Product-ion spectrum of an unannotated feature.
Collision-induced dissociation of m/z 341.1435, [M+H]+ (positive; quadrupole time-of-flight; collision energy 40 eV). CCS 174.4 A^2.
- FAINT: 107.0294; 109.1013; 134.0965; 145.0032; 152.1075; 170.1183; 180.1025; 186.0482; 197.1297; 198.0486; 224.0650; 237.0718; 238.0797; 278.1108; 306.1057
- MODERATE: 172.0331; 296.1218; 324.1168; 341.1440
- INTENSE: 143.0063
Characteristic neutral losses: H3N (ammonia) to 324.1168, CH3NO (formamide (or NH3 + CO)) to 296.1218
Molecular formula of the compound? C17H22ClFN2O2
Propose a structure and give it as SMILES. NC(=O)C1CCOC1C1CCN(Cc2cccc(Cl)c2F)CC1
